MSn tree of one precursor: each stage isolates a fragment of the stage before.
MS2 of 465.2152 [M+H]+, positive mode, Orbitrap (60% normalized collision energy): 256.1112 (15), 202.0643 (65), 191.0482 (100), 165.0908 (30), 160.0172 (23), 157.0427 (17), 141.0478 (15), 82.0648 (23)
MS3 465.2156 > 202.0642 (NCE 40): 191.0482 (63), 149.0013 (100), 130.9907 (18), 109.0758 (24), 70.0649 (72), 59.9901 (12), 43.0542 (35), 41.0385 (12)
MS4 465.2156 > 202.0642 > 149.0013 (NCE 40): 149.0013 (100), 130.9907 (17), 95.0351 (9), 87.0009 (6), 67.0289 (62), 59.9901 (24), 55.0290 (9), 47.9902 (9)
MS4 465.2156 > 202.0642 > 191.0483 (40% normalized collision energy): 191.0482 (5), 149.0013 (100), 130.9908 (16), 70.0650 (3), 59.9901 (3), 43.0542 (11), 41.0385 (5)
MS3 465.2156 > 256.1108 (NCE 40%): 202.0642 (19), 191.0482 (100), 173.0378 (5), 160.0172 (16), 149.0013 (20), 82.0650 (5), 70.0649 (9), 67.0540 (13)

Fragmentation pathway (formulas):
C22H33N4O5S+ -(C15H21NO3)-> C7H12N3O2S+
C22H33N4O5S+ -(C11H15NO3)-> C11H18N3O2S+
formula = C22H32N4O5S
smiles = COc1ccc(CCNC(=O)C2CCN(S(=O)(=O)c3cn(C(C)C)cn3)CC2)cc1OC
name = N-[2-(3,4-DIMETHOXYPHENYL)ETHYL]-1-{[1-(PROPAN-2-YL)-1H-IMIDAZOL-4-YL]SULFONYL}PIPERIDINE-4-CARBOXAMIDE
